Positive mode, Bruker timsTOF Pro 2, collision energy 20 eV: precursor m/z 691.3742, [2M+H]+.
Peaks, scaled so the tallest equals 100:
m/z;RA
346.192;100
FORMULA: C22H23N3O
FRAGMENTS: 346.192 C22H24N3O+
